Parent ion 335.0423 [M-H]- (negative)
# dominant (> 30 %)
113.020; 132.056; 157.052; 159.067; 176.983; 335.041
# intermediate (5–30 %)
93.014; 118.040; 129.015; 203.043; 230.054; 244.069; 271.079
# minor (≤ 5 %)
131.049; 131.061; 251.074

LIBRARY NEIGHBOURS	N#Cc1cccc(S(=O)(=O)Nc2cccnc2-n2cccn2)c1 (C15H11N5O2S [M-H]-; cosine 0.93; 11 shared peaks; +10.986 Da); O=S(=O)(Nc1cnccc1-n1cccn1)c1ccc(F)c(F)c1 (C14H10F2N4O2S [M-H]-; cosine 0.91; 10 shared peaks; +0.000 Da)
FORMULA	C14H10F2N4O2S
SMILES	O=S(=O)(Nc1cccnc1-n1cccn1)c1cc(F)cc(F)c1
INSTRUMENT	Bruker timsTOF Pro 2
COLLISION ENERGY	40 eV
CCS	166.6
